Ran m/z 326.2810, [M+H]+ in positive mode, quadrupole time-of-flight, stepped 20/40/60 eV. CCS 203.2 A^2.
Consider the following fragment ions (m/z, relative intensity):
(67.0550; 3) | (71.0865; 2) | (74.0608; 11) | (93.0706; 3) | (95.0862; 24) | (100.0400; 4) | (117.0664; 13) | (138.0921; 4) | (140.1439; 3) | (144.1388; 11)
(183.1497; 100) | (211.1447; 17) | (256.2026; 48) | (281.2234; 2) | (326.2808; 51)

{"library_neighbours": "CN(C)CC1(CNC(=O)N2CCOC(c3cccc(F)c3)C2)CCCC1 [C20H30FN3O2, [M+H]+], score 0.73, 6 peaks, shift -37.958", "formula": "C18H35N3O2", "fragments": "256.2026 C13H26N3O2+; 211.1447 C11H19N2O2+; 183.1497 C10H19N2O+; 144.1388 C8H18NO+; 117.0664 C4H9N2O2+; 100.0400 C4H6NO2+; 95.0862 C7H11+; 74.0608 C3H8NO+", "rdbe": "3", "smiles": "CCC(C)(C)OC1CN(C(=O)NC2CCC(CN(C)C)CC2)C1"}
